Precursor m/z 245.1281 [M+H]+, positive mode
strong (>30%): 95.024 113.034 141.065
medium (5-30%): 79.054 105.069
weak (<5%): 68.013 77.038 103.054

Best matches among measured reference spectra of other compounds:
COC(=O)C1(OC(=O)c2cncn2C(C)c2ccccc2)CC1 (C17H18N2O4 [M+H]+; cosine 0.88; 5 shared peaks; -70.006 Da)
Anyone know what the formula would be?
C14H16N2O2
Elemental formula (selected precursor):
C14H17N2O2+
Structure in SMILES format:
CCOC(=O)c1cncn1C(C)c1ccccc1
So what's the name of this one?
Etomidate
MS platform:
Orbitrap ID-X
Collision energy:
stepped or merged NCE 15/20/60
